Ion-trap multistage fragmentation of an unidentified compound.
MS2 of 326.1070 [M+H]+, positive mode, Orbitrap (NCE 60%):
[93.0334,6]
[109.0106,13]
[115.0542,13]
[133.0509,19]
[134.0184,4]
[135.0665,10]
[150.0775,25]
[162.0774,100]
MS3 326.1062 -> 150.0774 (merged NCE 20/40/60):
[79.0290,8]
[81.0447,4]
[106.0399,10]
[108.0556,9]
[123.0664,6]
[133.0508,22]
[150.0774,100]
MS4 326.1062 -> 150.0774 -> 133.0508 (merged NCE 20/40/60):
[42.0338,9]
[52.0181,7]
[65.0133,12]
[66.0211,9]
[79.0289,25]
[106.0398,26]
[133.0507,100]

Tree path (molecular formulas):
C16H16N5OS+ -(C10H8OS)-> C6H8N5+ -(H3N)-> C6H5N4+
Question: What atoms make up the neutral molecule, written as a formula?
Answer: C16H15N5OS
Question: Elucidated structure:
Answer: Cn1cnc2c(NCC(c3ccsc3)c3ccco3)ncnc21
